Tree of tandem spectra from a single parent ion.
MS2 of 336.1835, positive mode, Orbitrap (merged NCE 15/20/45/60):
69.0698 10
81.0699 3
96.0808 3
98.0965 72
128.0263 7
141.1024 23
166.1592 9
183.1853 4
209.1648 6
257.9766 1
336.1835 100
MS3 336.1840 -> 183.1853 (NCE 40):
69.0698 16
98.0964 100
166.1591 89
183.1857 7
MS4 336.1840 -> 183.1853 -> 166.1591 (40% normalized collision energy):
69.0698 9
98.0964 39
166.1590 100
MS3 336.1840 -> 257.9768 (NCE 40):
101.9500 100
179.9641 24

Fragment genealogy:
C18H27ClN3O+ -(C7H4ClNO)-> C11H23N2+ -(H3N)-> C11H20N+
- So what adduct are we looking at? [M+H]+
- Elemental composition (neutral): C18H26ClN3O
- Give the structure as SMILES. O=C(NCC1CCN(C2CCCC2)CC1)Nc1ccccc1Cl
